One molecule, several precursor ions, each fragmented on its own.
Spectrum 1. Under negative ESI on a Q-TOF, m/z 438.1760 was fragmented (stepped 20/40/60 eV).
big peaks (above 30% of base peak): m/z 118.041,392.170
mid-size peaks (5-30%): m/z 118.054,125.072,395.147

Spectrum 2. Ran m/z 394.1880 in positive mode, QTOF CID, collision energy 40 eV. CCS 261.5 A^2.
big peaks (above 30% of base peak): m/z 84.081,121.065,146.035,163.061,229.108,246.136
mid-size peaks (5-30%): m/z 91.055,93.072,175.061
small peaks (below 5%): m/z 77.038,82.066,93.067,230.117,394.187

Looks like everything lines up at 393.1778 from 438.1760 as [M+HCOO]-, 393.1807 from 394.1880 as [M+H]+ neutral.
formula	C21H23N5O3
fragments	from the [M+H]+ precursor, 246.136 C12H16N5O+, 229.108 C12H13N4O+, 163.061 C7H7N4O+, 146.035 C7H4N3O+, 121.065 C8H9O+
smiles	COc1ccccc1CC(=O)N1CCC(NC(=O)c2cn3cccnc3n2)CC1
